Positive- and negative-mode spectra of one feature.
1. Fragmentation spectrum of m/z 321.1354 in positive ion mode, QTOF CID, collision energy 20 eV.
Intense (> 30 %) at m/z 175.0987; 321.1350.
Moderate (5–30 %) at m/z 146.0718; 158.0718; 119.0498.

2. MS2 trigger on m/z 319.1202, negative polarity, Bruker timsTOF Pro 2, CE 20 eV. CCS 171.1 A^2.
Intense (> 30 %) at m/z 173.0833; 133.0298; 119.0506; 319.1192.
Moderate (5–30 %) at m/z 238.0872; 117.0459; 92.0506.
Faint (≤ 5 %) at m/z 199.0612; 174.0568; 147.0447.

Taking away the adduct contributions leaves 320.1281 from 321.1354 as [M+H]+, 320.1275 from 319.1202 as [M-H]-.
formula	C18H16N4O2
fragments	from the [M-H]- precursor, 199.0612 C10H7N4O-; 173.0833 C9H9N4-; 133.0298 C8H5O2-; 119.0506 C8H7O-
smiles	O=C(NCc1nncn1-c1ccccc1)C1COc2ccccc21
